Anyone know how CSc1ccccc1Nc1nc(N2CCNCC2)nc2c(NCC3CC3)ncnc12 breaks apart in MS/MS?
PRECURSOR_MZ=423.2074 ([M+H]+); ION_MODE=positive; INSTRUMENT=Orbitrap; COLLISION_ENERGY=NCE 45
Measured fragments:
423.208   20.2
380.166   30.9
369.161   17.7
332.162   12.4
326.119   63.9
321.158   19.9
312.103   16.2
300.103   33.5
278.115   27.3
252.100   22.1
70.065   16.1
55.054   100.0
